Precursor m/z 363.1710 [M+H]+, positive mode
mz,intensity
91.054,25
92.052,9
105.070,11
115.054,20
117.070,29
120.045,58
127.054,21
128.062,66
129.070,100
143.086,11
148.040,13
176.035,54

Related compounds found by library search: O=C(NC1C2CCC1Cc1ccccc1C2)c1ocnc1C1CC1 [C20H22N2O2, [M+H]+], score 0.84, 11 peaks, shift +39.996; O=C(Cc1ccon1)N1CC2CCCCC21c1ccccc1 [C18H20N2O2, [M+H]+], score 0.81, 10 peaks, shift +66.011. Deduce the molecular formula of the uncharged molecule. C22H22N2O3. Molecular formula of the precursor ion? C22H23N2O3+. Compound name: 3-methyl-2-oxo-N-{tricyclo[8.2.1.0,3,8]trideca-3,5,7-trien-13-yl}-2,3-dihydro-1,3-benzoxazole-7-carboxamide. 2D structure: C1c2ccccc2CC2CCC1C2NC(=O)c1cccc2c1oc(=O)n2C. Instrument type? Bruker timsTOF Pro 2. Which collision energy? 60 eV. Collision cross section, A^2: 186.6.
